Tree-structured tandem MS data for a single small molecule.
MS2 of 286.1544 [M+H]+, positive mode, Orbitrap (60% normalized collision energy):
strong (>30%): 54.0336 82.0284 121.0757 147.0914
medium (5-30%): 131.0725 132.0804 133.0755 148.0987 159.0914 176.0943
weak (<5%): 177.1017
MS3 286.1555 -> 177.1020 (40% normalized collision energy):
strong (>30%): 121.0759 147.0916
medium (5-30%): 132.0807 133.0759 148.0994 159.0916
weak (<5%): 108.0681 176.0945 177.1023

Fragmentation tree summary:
C16H20N3O2+ -(C6H7NO)-> C10H13N2O+
{"formula": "C16H19N3O2", "smiles": "CCc1nocc1CNc1ccc2c(c1)CCCC(=O)N2"}
